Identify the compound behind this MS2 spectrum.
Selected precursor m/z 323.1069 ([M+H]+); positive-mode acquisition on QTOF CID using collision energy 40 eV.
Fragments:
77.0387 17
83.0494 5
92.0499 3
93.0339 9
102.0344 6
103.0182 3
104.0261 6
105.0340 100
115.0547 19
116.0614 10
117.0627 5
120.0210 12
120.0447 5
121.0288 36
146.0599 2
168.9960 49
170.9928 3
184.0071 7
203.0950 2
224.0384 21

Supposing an [M+H]+ ion, M works out to 323.1069 - 1.0073 = 322.0996 Da.
For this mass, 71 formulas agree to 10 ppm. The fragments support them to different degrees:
C15H16ClFN4O -0.1 ppm, 97%
C15H18N2O4S +2.8 ppm, 100%
C8H13ClF2N10 +4.7 ppm, 93%
Rather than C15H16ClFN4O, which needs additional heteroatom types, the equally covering C15H18N2O4S is selected (+2.8 ppm, RDBE 8).
Candidate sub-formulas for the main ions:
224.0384 C10H10NO3S+, loss of C5H9NO
184.0071 C7H6NO3S+, loss of C8H13NO
168.9960 C7H5O3S+, loss of C8H14N2O
105.0340 C7H5O+, loss of C8H14N2O3S; benzoyl
104.0261 C7H4O+, loss of C8H15N2O3S
93.0339 C6H5O+, loss of C9H14N2O3S
77.0387 C6H5+, loss of C9H14N2O4S; phenyl
Substructure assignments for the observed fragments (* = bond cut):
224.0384 *C(=O)c1cccc(S(=O)(=O)NCC=C)c1
184.0071 *NS(=O)(=O)c1cccc(C(*)=O)c1
168.9960 *C(=O)c1cccc(S(*)(=O)=O)c1
105.0340 *C(=O)c1cccc(*)c1
Answer: C15H18N2O4S, C=CCNS(=O)(=O)c1cccc(C(=O)N2C3COCC2C3)c1
